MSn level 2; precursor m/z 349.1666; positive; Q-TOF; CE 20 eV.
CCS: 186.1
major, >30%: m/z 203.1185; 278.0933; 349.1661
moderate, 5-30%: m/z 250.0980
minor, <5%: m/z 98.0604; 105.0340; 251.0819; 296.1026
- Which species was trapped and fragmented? [M+H]+
- What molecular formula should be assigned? C20H20N4O2
- Predicted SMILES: O=C(c1cccc(NCc2noc(-c3ccccc3)n2)c1)N1CCCC1
